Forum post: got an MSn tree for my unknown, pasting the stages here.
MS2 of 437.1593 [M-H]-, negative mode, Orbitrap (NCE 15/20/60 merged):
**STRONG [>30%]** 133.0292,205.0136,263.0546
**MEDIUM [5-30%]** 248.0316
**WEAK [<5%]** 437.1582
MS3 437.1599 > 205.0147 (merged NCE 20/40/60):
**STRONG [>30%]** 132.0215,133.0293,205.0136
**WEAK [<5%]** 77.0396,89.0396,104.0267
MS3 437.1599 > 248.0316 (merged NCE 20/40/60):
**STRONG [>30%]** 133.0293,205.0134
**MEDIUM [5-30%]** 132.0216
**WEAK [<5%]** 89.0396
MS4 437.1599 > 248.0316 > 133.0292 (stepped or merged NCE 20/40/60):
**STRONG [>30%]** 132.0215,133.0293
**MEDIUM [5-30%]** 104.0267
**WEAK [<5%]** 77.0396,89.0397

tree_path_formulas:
C25H25O7- -(C13H17O)-> C12H8O6- -(C4H3O4)-> C8H5O2-
Elemental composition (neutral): C25H26O7
Inferred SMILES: COC(=O)C1(Cc2ccc(O)c(CC=C(C)C)c2)OC(=O)C(OC)=C1c1ccc(O)cc1
What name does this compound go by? 2-O-methylbutyrolactone I
